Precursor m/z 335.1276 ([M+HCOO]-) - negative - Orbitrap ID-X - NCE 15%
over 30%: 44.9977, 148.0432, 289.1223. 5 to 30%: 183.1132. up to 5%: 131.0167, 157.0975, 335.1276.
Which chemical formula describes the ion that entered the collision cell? C13H23N2O6S-
Formula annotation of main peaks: 289.1223 C12H21N2O4S-; 183.1132 C9H15N2O2-; 148.0432 C5H10NO2S-
Propose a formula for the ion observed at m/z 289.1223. C12H21N2O4S-
Which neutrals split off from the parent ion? CH2O2 (formic acid from the adduct) to 289.1223
Which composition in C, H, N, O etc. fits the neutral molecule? C12H22N2O4S
Which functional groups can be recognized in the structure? sulfone, methoxy, urea
Structure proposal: COC1(CNC(=O)N2CCS(=O)(=O)CC2C)CCC1
